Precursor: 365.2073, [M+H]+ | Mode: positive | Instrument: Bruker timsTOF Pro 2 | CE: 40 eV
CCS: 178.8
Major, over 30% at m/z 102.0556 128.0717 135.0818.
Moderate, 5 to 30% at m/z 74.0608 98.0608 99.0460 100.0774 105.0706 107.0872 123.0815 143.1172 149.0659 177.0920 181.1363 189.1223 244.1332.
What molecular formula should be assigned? C19H28N2O5
Propose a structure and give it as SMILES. Cc1ccc(OCCC(=O)N2CCOC(CN(C)CC(=O)O)C2)c(C)c1
